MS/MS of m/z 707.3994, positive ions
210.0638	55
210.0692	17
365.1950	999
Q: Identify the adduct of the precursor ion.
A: [2M+Na]+
Q: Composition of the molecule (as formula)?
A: C19H26N4O2
Q: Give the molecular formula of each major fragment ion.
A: 365.1950 C19H26N4NaO2+; 210.0638 C10H9N3NaO+
Q: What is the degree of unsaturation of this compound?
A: 9
Q: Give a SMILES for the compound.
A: Cn1c(CNC(=O)N2CCC(OCC3CC3)CC2)nc2ccccc21
Q: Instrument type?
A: Bruker timsTOF Pro 2
Q: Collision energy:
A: 40 eV
Q: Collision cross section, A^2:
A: 271.6
